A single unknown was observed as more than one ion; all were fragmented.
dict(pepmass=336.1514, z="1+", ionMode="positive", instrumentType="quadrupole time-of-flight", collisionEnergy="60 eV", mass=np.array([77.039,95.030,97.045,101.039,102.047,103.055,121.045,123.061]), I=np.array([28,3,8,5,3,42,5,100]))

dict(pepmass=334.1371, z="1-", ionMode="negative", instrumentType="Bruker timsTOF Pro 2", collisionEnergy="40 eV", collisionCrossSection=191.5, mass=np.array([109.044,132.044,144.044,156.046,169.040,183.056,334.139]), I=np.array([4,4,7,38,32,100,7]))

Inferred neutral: 335.1441 from 336.1514 as [M+H]+, 335.1444 from 334.1371 as [M-H]-
Which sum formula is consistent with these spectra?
C20H18FN3O
Main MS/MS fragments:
from the [M+H]+ precursor, 123.061 C8H8F+, 121.045 C8H6F+, 101.039 C8H5+, 97.045 C6H6F+
Report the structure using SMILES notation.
O=C1Nc2ccccc2C12CN(Cc1cc(F)ccc1C)CC2C#N
